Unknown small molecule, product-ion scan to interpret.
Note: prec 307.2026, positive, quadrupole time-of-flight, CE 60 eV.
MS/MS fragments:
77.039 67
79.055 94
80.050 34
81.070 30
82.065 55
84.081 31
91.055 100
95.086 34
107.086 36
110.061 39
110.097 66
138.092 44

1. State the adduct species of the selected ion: [M+H]+
2. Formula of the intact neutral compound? C17H26N2O3
3. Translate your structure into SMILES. CCc1noc(CC)c1CC(=O)N1CC2CCCC(C1)C2O
